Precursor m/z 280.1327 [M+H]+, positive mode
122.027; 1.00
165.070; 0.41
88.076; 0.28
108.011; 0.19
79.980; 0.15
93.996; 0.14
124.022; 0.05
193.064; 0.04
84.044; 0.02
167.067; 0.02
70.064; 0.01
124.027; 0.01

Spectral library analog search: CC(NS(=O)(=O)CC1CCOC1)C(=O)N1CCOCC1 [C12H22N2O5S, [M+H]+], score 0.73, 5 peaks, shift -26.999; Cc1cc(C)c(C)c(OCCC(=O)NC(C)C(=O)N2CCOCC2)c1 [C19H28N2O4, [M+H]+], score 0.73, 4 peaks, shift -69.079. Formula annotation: C10H21N3O4S. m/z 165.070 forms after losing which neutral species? C5H9NO2. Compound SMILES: CCNC(=O)CN(CC)S(=O)(=O)N1CCOCC1. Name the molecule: N-ethyl-2-[ethyl(morpholine-4-sulfonyl)amino]acetamide. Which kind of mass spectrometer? Bruker timsTOF Pro 2. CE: 40 eV. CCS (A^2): 156.6.
